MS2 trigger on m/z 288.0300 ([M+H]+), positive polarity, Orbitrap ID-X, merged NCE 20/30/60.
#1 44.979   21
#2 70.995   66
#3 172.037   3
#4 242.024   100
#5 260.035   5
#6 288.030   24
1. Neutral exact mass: 287.0228
2. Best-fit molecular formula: C12H8F3NO2S
3. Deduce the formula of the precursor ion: C12H9F3NO2S+
4. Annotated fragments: 260.035 C11H9F3NOS+, 242.024 C11H7F3NS+
5. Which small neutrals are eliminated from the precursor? CO (carbon monoxide) to 260.035; CH2O2 (formic acid (or H2O + CO)) to 242.024
6. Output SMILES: O=C(O)Cc1csc(-c2cccc(C(F)(F)F)c2)n1
